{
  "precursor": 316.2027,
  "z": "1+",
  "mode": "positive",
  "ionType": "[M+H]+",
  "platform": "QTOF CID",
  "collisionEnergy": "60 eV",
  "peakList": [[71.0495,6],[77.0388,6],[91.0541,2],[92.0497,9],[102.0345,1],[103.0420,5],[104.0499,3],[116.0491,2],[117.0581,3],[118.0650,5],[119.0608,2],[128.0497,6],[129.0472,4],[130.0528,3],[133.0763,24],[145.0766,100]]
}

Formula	C18H25N3O2
Smiles	CCC1OCCCC1C(=O)N(C)Cc1nc2ccccc2n1C
